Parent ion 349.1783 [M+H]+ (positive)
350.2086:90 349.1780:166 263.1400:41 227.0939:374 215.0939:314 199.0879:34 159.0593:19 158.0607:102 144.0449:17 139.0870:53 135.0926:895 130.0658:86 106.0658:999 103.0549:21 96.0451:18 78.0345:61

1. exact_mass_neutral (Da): 348.1699
2. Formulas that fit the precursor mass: C8H23ClF2N10O (-0.8 ppm), C19H20N6O (+3.3 ppm), C15H26ClFN4O2 (-5.2 ppm), C14H28F3O4P (+9.5 ppm); 51 CHNOPSFCl formulas within 10 ppm
3. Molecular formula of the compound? C19H20N6O
4. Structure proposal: Cc1ccc2c(c1)c(=O)n(C)c1nnc(CNC(C)c3ccccn3)n21
5. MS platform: Bruker timsTOF Pro 2
6. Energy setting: stepped 20/40/60 eV
7. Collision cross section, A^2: 183.5
